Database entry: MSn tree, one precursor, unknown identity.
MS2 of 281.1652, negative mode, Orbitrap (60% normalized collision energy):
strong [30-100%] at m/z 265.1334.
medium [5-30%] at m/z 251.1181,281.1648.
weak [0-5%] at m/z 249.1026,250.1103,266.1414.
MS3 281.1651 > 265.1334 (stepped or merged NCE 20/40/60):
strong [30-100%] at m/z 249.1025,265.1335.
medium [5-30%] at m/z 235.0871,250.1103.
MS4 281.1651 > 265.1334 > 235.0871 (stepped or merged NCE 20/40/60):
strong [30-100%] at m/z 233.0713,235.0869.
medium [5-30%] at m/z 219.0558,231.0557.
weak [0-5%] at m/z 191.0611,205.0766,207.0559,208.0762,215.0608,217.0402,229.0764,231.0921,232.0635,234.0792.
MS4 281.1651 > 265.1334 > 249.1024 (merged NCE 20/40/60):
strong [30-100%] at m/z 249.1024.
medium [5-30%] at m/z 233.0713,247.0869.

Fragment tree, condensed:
C18H21N2O- -(CH4)-> C17H17N2O- -(C2H6)-> C15H11N2O-
C18H21N2O- -(CH4)-> C17H17N2O- -(CH4)-> C16H13N2O-
adduct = [M-H]-
formula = C18H22N2O
smiles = CC(C)(C)c1cc(C=C(C#N)C#N)cc(C(C)(C)C)c1O
name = Malonoben
